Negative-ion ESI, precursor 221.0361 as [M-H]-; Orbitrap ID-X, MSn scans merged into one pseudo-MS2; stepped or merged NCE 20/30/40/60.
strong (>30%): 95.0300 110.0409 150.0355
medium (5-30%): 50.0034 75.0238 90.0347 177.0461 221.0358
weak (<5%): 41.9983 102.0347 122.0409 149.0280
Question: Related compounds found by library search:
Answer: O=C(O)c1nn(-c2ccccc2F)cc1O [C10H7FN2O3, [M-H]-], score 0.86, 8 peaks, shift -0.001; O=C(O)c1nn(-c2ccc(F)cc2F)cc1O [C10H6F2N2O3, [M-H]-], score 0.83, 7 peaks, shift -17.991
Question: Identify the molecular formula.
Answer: C10H7FN2O3
Question: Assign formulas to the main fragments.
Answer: 177.0461 C9H6FN2O-; 95.0300 C6H4F-; 75.0238 C6H3-
Question: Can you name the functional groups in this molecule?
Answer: carboxylic acid, benzene ring, pyrazole, aryl fluoride
Question: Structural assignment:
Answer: O=C(O)c1nn(-c2cccc(F)c2)cc1O
